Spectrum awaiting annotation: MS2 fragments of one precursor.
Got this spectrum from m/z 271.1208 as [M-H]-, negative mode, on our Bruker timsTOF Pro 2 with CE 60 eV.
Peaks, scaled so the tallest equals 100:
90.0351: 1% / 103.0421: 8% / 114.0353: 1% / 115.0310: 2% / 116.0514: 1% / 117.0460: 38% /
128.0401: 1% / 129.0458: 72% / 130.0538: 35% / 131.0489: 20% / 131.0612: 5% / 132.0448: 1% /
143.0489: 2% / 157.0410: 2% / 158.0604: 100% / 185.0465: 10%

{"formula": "C14H16N4O2", "smiles": "O=C(Nc1ccc(-c2nnc[nH]2)cc1)C1CCOCC1"}
